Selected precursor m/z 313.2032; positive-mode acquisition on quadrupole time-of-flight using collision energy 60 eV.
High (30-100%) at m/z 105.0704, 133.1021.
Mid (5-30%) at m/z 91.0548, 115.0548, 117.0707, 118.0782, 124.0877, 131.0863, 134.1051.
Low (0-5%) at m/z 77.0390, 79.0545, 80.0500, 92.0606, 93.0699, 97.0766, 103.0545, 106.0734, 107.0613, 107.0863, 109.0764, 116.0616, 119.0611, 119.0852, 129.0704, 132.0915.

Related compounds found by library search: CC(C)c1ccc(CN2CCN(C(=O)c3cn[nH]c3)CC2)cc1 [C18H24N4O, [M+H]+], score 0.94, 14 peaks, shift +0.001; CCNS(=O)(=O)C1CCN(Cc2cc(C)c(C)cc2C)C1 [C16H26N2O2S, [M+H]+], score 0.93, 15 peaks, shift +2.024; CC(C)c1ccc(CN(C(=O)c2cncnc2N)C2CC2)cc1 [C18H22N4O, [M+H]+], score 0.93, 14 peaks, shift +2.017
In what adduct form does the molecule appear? [M+H]+
Formulas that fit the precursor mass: C18H24N4O (+2.9 ppm), C10H28N6O3S (+5.0 ppm), C13H30FN2O3P (-6.0 ppm), C14H30ClFN2O2 (-6.6 ppm), C15H30F2O2S (+7.9 ppm); 19 CHNOPSFCl formulas within 10 ppm
Which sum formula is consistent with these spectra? C18H24N4O
What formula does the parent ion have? C18H25N4O+
Structure, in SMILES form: Cc1cc(C)c(CC(=O)Nc2cn[nH]c2C2CCNC2)c(C)c1
Structure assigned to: N-[5-(pyrrolidin-3-yl)-1H-pyrazol-4-yl]-2-(2,4,6-trimethylphenyl)acetamide
